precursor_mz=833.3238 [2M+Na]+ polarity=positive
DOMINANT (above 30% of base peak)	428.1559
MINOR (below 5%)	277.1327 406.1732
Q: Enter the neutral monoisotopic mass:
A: 405.1664
Q: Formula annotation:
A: C21H22F3N3O2
Q: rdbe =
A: 11
Q: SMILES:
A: O=C(CC1CCCN(C(=O)Nc2ccc(F)c(F)c2)C1)NCc1ccc(F)cc1
Q: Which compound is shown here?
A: N-(3,4-difluorophenyl)-3-({[(4-fluorophenyl)methyl]carbamoyl}methyl)piperidine-1-carboxamide
Q: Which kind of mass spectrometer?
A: Bruker timsTOF Pro 2
Q: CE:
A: 40 eV
Q: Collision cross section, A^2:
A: 267.5
